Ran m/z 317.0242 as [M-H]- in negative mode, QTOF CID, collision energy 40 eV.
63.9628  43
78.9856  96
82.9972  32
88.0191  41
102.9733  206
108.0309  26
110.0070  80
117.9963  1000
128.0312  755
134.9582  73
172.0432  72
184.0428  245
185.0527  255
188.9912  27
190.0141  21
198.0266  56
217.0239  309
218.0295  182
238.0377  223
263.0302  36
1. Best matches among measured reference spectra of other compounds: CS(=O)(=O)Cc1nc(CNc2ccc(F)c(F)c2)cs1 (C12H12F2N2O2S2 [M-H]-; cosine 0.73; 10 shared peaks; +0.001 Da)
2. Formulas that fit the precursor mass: C12H12F2N2O2S2 (+2.0 ppm), C16H7N4O2P (+2.6 ppm), C15H12ClN2O2P (-3.2 ppm), C12H4F6N4 (-8.0 ppm), C9H14Cl2F2N4S (+9.6 ppm); 90 CHNOPSFCl formulas within 10 ppm
3. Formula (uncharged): C12H12F2N2O2S2
4. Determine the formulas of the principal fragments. 238.0377 C11H8F2N2S-, 217.0239 C11H6FN2S-, 128.0312 C6H4F2N-, 110.0070 C5H4NS-, 88.0191 C6H2N-, 78.9856 CH3O2S-, 63.9628 O2S-
5. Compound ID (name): 2,6-difluoro-N-{[2-(methanesulfonylmethyl)-1,3-thiazol-4-yl]methyl}aniline
6. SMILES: CS(=O)(=O)Cc1nc(CNc2c(F)cccc2F)cs1
